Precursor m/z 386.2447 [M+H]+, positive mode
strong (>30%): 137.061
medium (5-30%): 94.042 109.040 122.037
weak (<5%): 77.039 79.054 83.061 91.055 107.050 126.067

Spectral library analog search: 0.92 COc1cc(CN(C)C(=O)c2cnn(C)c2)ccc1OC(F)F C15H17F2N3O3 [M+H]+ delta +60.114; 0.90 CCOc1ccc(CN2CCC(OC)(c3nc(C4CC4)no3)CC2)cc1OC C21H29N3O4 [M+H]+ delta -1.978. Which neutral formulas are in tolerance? C19H38ClF2NS (-1.9 ppm), C22H31N3O3 (+2.3 ppm), C19H35ClF3NO (+3.9 ppm), C14H35N5O5S (+4.0 ppm), C17H32ClN7O (+4.5 ppm); 44 CHNOPSFCl formulas within 10 ppm. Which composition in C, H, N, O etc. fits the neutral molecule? C22H31N3O3. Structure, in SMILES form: COc1cc(CNC(=O)c2cnn(C3CCCCC3)c2C)ccc1OC(C)C. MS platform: Bruker timsTOF Pro 2. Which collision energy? 60 eV. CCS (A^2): 210.4.
